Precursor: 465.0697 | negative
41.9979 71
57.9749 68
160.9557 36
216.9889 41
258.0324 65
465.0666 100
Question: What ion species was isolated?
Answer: [M-H]-
Question: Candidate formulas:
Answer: C22H18N4O4S2 (+0.1 ppm), C15H24ClN6O3PS2 (-1.6 ppm), C24H16ClF5O2 (+2.3 ppm), C15H22Cl2F6O5 (+4.6 ppm); 229 CHNOPSFCl formulas within 5 ppm
Question: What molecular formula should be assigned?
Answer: C22H18N4O4S2
Question: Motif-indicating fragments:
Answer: 41.9979 = cyanate
Question: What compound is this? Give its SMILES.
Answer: COC(=O)Nc1sc(-c2nc(-c3ccccc3)c(NC(=O)OC)s2)nc1-c1ccccc1
Question: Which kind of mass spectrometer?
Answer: Orbitrap ID-X
Question: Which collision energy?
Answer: merged NCE 20/45/60
